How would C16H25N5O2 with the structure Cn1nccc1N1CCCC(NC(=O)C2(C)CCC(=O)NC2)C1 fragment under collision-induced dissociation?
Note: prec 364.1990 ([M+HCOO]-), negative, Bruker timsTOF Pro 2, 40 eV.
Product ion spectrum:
70.0302 : 3 C3H4NO- / 84.0464 : 2 C4H6NO- / 126.0565 : 15 C6H8NO2- / 155.0834 : 4 C7H11N2O2- / 247.1562 : 26 C13H19N4O- / 289.1698 : 4 C15H21N4O2- / 318.1934 : 100 C16H24N5O2- / 319.1905 : 2
